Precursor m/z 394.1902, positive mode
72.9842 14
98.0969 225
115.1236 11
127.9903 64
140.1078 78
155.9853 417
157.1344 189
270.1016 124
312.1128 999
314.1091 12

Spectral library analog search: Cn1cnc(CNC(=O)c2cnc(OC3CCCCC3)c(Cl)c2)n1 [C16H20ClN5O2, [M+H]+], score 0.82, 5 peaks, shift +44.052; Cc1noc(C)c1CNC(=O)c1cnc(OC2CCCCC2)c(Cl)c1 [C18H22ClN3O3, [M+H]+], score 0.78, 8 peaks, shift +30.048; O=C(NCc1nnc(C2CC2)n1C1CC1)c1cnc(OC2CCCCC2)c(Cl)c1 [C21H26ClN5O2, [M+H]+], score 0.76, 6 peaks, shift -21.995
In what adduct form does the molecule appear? [M+H]+
Possible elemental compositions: C15H25F2N5O5 (+1.4 ppm), C20H28ClN3O3 (+2.6 ppm), C14H30ClF2N3O5 (-3.3 ppm), C18H24FN5O4 (+4.3 ppm), C17H28FNO8 (+7.7 ppm); 81 CHNOPSFCl formulas within 10 ppm
Elemental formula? C20H28ClN3O3
Any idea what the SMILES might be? O(c1ncc(C(=O)NCC2CCN(C(C)=O)CC2)cc1Cl)C1CCCCC1
Instrument: Bruker timsTOF Pro 2
CE: stepped 20/40/60 eV
Collision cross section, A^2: 206.0
